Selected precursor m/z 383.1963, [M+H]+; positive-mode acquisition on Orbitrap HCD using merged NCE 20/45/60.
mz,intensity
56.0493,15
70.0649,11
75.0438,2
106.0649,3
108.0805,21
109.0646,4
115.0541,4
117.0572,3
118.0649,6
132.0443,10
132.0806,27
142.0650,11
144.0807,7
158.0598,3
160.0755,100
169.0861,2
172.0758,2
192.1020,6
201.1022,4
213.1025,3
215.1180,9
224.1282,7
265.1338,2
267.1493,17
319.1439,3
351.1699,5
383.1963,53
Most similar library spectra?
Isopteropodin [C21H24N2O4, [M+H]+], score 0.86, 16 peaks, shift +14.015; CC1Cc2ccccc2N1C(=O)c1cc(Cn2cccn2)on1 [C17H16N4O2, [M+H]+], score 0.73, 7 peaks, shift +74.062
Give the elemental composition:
C22H26N2O4
Write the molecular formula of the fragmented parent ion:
C22H27N2O4+
Q: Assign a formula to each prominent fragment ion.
160.0755 C10H10NO+, 132.0806 C9H10N+, 108.0805 C7H10N+
NP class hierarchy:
Alkaloids / Tryptophan alkaloids
Which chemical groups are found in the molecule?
ester, lactam, methoxy, tertiary amine, benzene ring, piperidine, pyrrolidine
Putative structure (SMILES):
C=CC1CN2CCC3(C(=O)Nc4ccccc43)C2CC1C(=COC)C(=O)OC
Usual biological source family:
Rubiaceae
